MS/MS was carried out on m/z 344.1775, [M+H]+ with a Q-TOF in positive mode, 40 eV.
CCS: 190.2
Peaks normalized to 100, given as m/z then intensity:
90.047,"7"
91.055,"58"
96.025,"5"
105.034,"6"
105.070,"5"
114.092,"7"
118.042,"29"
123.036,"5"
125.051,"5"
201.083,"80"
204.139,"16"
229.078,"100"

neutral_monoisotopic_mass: 343.1696
Which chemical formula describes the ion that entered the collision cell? C19H23FN3O2+
List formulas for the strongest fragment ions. 229.078 C13H10FN2O+; 201.083 C12H10FN2+; 125.051 C6H6FN2+; 123.036 C6H4FN2+; 114.092 C6H12NO+; 105.034 C7H5O+; 96.025 C5H3FN+; 91.055 C7H7+
Annotate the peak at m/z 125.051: C6H6FN2+
What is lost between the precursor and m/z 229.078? C6H13NO
Characteristic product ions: 105.034 = benzoyl; 91.055 = benzyl/tropylium
Identify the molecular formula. C19H22FN3O2
Ring/double-bond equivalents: 10
Anyone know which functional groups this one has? amide; aniline nitrogen; benzene ring; pyridine; morpholine; aryl fluoride
Putative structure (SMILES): CC1CN(C(=O)c2ccc(CNc3ccc(F)cn3)cc2)CC(C)O1
